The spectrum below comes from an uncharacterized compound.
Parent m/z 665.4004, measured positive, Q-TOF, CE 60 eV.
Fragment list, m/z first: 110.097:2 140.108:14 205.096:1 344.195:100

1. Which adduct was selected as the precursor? [2M+Na]+
2. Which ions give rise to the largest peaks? 344.195 C17H27N3NaO3+, 140.108 C8H14NO+
3. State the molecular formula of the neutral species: C17H27N3O3
4. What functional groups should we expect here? tertiary amine, piperidine, morpholine
5. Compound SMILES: C1CCC(CCc2nc(C3CN4CCCCC4CO3)no2)OC1
